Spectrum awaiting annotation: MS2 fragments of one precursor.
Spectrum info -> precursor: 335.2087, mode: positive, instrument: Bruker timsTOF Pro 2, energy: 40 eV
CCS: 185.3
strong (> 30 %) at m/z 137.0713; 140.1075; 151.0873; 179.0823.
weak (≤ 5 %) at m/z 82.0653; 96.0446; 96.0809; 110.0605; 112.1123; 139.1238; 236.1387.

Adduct [M+H]+ -> M = 335.2087 - 1.0073 = 334.2014 Da
19 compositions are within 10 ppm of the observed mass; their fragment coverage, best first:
C10H26N10OS +0.7 ppm, 100%
C17H26N4O3 +2.8 ppm, 100%
C12H24F2N8O -8.0 ppm, 100%
C15H23FN8 -4.6 ppm, 85%
C22H26N2O -9.2 ppm, 85%
Result: C17H26N4O3 (+2.8 ppm, RDBE 7). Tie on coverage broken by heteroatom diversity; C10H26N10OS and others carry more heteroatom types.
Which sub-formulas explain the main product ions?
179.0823 C9H11N2O2+, loss of C8H16N2O
151.0873 C8H11N2O+, loss of C9H16N2O2
140.1075 C8H14NO+, loss of C9H13N3O2
137.0713 C7H9N2O+, loss of C10H18N2O2
112.1123 C7H14N+, loss of C10H13N3O3
Assigned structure Cc1nc(C)c(CCC(=O)NCC(C)N2CCCCC2=O)c(=O)[nH]1; molecular formula C17H26N4O3.
